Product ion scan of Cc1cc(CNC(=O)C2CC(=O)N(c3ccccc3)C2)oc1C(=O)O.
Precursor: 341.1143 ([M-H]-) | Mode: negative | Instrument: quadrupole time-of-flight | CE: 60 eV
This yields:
strong (>30%): 98.023 [C4H4NO2-]
medium (5-30%): 70.029 [C3H4NO-]
CCS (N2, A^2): 191.5
